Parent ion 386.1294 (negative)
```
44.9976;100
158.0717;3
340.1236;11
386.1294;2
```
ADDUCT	[M+HCOO]-
FORMULA	C17H19N5OS
FRAGMENTS	340.1236 C17H18N5OS-
NEUTRAL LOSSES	CH2O2 (formic acid from the adduct) to 340.1236
GROUPS	urea; pyridine; thiophene; pyrazole
SMILES	Cc1cc(-c2cccnc2)nn1CCNC(=O)NCc1cccs1
INSTRUMENT	Orbitrap ID-X
COLLISION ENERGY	15% (normalized)
